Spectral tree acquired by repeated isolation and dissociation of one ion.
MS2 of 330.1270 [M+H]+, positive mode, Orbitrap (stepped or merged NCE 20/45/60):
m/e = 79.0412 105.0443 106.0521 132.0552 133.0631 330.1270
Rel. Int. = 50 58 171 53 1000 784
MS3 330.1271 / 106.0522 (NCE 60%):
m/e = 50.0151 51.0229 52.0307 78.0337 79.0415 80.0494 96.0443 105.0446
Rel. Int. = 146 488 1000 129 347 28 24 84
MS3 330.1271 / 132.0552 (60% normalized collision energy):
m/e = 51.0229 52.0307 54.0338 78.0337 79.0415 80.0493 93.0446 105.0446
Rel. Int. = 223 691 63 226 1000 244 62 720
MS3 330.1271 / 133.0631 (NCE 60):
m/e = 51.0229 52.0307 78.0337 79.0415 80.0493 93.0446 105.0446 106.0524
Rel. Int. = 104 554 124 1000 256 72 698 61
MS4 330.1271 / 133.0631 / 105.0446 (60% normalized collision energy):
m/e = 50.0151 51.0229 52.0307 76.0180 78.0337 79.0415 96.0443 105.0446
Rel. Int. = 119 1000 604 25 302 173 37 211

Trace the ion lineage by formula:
C17H20N3O2S+, minus C10H14O2S gives C7H6N3+
C17H20N3O2S+, minus C10H13O2S gives C7H7N3+, minus CH2N gives C6H5N2+
- State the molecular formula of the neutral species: C17H19N3O2S
- Annotation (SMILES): Cc1cc(C)c(C)c(S(=O)(=O)Nc2ccn3nccc3c2)c1C
